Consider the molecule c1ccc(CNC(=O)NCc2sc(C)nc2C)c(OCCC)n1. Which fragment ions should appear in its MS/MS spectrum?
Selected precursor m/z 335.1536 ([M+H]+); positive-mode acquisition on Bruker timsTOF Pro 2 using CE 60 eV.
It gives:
68.050,3;70.995,2;73.011,6;78.034,11;80.050,47;85.011,39;100.022,4;108.045,100;114.038,20;126.038,76;127.045,93;128.033,4;129.041,5;169.043,56;171.039,4
CCS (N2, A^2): 182.1
